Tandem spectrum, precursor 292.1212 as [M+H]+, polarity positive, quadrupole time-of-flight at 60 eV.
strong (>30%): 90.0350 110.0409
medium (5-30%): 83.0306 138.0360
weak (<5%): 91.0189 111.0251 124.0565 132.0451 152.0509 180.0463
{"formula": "C13H14FN5O2", "smiles": "n1(C)nc(C)nc1NC(=O)c1ccc(F)c(NC(C)=O)c1"}
